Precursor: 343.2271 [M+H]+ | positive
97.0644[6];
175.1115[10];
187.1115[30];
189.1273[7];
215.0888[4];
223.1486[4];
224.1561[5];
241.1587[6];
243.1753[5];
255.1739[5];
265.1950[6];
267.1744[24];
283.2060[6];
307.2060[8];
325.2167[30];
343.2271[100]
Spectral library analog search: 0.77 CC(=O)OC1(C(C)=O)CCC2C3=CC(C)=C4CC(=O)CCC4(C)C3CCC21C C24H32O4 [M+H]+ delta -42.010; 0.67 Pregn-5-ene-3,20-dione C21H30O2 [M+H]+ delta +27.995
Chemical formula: C22H30O3
Peak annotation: 325.2167 C22H29O2+, 307.2060 C22H27O+, 267.1744 C19H23O+, 187.1115 C13H15O+, 175.1115 C12H15O+
What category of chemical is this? Pregnane steroids
Putative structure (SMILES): CC(=O)C1(O)CCC2C3C=C(C)C4=CC(=O)CCC4(C)C3CCC21C
Compound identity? megestrol
MS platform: Orbitrap ID-X
Collision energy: NCE 20%
